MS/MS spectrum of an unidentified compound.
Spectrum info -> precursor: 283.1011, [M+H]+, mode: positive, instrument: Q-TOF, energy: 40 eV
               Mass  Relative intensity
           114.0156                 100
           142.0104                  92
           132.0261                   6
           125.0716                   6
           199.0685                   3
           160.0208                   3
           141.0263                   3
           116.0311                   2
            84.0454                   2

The [M+H]+ assignment implies a neutral mass of 283.1011 - 1.0073 = 282.0938 Da.
Elemental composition C12H12F2N4O2 (+3.5 ppm, RDBE 8), picked from 32 formulas within 10 ppm.
Main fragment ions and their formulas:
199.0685 C9H9F2N2O+, loss of C3H4N2O
142.0104 C6H2F2NO+, loss of C6H11N3O
114.0156 C5H2F2N+, loss of C7H11N3O2
These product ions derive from Cc1noc(C(C)(C)NC(=O)c2ncc(F)cc2F)n1, molecular formula C12H12F2N4O2.
